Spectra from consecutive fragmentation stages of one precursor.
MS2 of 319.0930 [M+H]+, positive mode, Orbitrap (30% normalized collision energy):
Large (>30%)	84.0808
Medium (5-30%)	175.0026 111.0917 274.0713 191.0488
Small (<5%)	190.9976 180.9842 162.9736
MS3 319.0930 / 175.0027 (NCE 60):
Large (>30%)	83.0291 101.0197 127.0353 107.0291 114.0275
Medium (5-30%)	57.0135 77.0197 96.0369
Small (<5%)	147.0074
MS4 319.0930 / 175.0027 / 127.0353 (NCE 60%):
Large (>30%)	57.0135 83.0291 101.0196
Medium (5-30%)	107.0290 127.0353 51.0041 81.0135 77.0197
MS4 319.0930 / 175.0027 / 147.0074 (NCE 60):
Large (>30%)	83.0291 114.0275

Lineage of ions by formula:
C13H17F2N2O3S+, minus C6H12N2O2 gives C7H5F2OS+, minus OS gives C7H5F2+
C13H17F2N2O3S+, minus C6H12N2O2 gives C7H5F2OS+, minus CO gives C6H5F2S+
{"formula": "C13H16F2N2O3S", "smiles": "Cc1cc(F)c(S(=O)(=O)NC2CCCCNC2=O)cc1F", "name": "2,5-difluoro-4-methyl-N-(2-oxoazepan-3-yl)benzene-1-sulfonamide"}
